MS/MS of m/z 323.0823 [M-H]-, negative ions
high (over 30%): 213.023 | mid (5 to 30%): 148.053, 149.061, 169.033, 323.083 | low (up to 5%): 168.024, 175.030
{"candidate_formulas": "C14H22Cl2O4 (+0.2 ppm), C13H16N4O4S (+1.1 ppm), C8H16F4N4O3S (+5.1 ppm), C13H16F4N2OS (-7.3 ppm), C13H13FN4O5 (+8.0 ppm); 71 CHNOPSFCl formulas within 10 ppm", "formula": "C13H16N4O4S", "fragments": "213.023 C9H9O4S-; 169.033 C8H9O2S-; 149.061 C9H9O2-", "rdbe": "8", "smiles": "Cc1cc(C)c(S(=O)(=O)Nc2nnn(C)c2C)cc1C(=O)O", "instrument": "Bruker timsTOF Pro 2", "collision_energy": "20 eV", "ccs": "164.7"}
